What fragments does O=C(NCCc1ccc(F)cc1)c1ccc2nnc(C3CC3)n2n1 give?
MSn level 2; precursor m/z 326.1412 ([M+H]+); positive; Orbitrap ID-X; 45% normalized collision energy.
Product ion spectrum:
Dominant (over 30%):
103.0541 [C8H7+] 123.0603 [C8H8F+] 161.0822 [C8H9N4+]
Minor (up to 5%):
56.0494 [C3H6N+] 79.0290 105.0446 151.0614 326.1413 [C17H17FN5O+]
